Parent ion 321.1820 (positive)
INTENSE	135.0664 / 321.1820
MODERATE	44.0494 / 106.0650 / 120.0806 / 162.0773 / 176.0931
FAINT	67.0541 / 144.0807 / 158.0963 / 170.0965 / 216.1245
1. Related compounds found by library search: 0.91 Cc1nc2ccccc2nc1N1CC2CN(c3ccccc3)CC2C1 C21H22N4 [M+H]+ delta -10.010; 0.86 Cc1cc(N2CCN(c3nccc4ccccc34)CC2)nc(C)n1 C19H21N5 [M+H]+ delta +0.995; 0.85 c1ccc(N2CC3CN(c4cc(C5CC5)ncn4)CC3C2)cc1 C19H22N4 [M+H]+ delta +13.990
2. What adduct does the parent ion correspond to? [M+H]+
3. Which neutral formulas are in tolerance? C18H20N6 (-0.7 ppm), C10H24N8O2S (+1.3 ppm), C17H30ClFS (+2.0 ppm), C15H26F2N2OS (+4.2 ppm), C15H21FN6O (-4.3 ppm); 12 CHNOPSFCl formulas within 5 ppm
4. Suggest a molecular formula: C18H20N6
5. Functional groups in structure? aniline nitrogen, benzene ring, pyrrolidine, pyrazole, pyrimidine
6. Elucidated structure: Cn1ncc2c(N3CC4CN(c5ccccc5)CC4C3)ncnc21
7. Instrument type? Orbitrap ID-X
8. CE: stepped or merged NCE 20/45/60
